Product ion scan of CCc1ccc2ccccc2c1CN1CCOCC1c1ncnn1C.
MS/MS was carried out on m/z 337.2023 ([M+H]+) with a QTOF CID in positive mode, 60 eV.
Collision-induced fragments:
115.055,5
128.063,8 C10H8+
129.070,6 C10H9+
141.070,37 C11H9+
152.063,7 C12H8+
153.070,41 C12H9+
154.078,100 C12H10+
167.087,6 C13H11+
169.102,17 C13H13+
Ion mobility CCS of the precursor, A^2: 178.1
